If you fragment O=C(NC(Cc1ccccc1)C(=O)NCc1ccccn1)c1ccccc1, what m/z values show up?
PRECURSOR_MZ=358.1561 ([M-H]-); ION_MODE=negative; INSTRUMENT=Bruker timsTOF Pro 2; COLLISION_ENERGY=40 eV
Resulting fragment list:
strong (>30%): 120.045 [C7H6NO-] 133.041 [C7H5N2O-]
medium (5-30%): 237.103 [C15H13N2O-] 103.055 [C8H7-] 131.049 [C9H7O-] 105.046 [C6H5N2-] 159.055 [C9H7N2O-]
weak (<5%): 160.039 [C9H6NO2-]
CCS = 190.1
